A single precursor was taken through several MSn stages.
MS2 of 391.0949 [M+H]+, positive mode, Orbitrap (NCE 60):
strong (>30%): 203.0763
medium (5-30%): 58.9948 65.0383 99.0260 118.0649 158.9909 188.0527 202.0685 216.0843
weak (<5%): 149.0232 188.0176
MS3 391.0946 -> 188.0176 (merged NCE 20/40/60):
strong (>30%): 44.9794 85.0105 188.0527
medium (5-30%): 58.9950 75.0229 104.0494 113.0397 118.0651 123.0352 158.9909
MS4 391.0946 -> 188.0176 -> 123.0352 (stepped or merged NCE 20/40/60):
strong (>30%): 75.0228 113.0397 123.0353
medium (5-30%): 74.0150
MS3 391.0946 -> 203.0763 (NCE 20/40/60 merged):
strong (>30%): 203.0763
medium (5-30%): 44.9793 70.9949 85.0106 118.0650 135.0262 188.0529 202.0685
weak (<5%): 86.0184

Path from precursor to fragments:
C19H20FN2O2S2+ -(C12H13NS)-> C7H7FNO2S+
C19H20FN2O2S2+ -(C7H7FNO2S)-> C12H13NS+
{"formula": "C19H19FN2O2S2", "smiles": "Cc1cccc(-c2nc(C)c(CCNS(=O)(=O)c3ccccc3F)s2)c1"}
